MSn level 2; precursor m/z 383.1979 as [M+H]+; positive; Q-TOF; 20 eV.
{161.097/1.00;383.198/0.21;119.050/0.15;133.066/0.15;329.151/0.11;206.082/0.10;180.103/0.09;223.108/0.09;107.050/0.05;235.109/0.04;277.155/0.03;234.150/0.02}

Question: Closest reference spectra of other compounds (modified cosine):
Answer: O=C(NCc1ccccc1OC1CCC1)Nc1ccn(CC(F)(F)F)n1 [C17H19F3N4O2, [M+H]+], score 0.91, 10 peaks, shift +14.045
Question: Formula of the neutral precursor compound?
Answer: C22H26N2O4
Question: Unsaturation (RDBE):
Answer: 11
Question: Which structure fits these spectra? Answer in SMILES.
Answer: O=C(NCc1ccccc1OC1CCC1)N1CCOC(c2cccc(O)c2)C1
